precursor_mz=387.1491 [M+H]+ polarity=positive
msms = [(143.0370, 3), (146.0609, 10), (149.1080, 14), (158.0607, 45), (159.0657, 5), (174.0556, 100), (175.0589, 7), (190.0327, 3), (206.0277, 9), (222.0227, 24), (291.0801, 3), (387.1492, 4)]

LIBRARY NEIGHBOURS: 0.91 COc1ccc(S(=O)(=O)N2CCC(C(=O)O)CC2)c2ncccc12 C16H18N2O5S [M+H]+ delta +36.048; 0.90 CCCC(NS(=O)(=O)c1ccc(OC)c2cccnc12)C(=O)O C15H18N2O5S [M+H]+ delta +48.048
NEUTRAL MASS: 386.1413
FORMULA: C19H22N4O3S
PRECURSOR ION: C19H23N4O3S+
SMILES: COc1ccc(S(=O)(=O)N2CCCCC2c2ccnn2C)c2ncccc12
INSTRUMENT: Bruker timsTOF Pro 2
COLLISION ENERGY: 40 eV
CCS: 178.8
